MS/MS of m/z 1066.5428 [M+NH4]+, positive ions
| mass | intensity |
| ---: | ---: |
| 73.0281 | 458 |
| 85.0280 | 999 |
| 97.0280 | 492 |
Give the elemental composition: C50H80O23. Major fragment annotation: 97.0280 C5H5O2+; 85.0280 C4H5O2+; 73.0281 C3H5O2+. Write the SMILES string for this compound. C(O)C1OC(OC2C(OC3C(CO)OC(OC4CCC5(C)C(CCC6C5CC(=O)C5(C)C6CC6OC7(CCC(C)CO7)C(C)C65)C4)C(O)C3O)OC(CO)C(O)C2OC2OCC(O)C(O)C2O)C(O)C(O)C1O. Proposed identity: Terrestrosin D. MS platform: Orbitrap ID-X. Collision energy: NCE 60%.
